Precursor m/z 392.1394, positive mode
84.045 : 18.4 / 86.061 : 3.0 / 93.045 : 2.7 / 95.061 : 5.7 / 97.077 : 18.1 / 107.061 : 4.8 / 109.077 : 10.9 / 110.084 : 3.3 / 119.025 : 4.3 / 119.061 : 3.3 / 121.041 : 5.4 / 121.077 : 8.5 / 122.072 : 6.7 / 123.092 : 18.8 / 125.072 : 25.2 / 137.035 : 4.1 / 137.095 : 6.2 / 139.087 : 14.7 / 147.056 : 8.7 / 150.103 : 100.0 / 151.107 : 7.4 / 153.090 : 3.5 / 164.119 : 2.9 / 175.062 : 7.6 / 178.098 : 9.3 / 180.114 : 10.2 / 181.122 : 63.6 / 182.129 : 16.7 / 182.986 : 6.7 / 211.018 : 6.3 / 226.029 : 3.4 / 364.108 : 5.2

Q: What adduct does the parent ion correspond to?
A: [M+H]+
Q: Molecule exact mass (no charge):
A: 391.1314
Q: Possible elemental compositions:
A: C17H21N5O4S (+1.8 ppm), C15H23F2N5OS2 (+2.3 ppm), C22H18FN3O3 (-2.8 ppm), C13H29NO8S2 (-3.4 ppm), C15H23F5NO3P (-3.7 ppm); 125 CHNOPSFCl formulas within 10 ppm
Q: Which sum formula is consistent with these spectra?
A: C17H21N5O4S
Q: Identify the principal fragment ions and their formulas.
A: 180.114 C9H14N3O+, 150.103 C8H12N3+, 139.087 C7H11N2O+, 125.072 C6H9N2O+, 123.092 C7H11N2+, 109.077 C6H9N2+, 97.077 C5H9N2+, 84.045 C4H6NO+
Q: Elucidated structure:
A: CCc1noc2ncc(S(=O)(=O)N3CCOC(c4cnn(CC)c4)C3)cc12
Q: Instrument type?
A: Bruker timsTOF Pro 2
Q: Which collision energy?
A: 40 eV
Q: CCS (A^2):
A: 197.9
